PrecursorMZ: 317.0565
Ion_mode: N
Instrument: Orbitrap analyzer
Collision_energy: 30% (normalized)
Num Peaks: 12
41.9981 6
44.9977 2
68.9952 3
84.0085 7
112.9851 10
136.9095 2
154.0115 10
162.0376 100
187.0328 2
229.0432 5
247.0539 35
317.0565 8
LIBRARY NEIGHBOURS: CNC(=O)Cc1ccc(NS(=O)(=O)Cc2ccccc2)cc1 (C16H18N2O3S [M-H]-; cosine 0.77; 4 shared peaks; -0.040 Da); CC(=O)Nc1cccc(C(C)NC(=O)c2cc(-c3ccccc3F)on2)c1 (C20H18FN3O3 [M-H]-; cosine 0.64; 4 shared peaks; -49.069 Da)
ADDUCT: [M-H]-
CANDIDATE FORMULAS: C10H20ClO7P (+0.8 ppm), C8H14ClF3N6S (-1.1 ppm), C9H16ClFN2O7 (+2.4 ppm), C13H13F3N2O2S (-3.8 ppm); 42 CHNOPSFCl formulas within 5 ppm
FORMULA: C13H13F3N2O2S
FRAGMENTS: 247.0539 C12H11N2O2S-; 229.0432 C12H9N2OS-; 84.0085 C3H2NO2-; 68.9952 CF3-; 41.9981 CNO-
RDBE: 7
SMILES: c1[nH]cc(C(=O)NCC(O)C(F)(F)F)c1-c1ccc(C)s1
